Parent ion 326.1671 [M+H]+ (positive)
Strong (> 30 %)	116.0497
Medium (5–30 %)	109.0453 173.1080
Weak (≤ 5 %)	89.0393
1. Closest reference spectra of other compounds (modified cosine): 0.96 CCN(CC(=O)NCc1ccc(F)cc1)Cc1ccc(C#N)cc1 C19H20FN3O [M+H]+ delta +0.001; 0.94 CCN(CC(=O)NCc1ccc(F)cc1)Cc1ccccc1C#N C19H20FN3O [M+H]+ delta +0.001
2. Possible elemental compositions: C11H22ClF2N7 (+1.5 ppm), C19H20FN3O (+2.4 ppm), C9H21F2N9S (-3.2 ppm); 30 CHNOPSFCl formulas within 10 ppm
3. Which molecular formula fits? C19H20FN3O
4. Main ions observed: 116.0497 C8H6N+; 109.0453 C7H6F+
5. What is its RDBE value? 11
6. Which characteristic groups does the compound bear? amide; tertiary amine; nitrile; benzene ring; aryl fluoride
7. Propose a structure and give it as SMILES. CCN(CC(=O)NCc1ccc(F)cc1)Cc1cccc(C#N)c1
8. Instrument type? Bruker timsTOF Pro 2
9. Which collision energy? 40 eV
10. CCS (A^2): 180.5
